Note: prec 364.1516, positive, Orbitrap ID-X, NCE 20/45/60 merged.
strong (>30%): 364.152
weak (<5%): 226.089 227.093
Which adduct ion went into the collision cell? [M+Na]+
Proposed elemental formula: C20H23NO4
Annotated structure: c1(OC)cccc(CNC(=O)COc2cccc3c2OC(C)(C)C3)c1
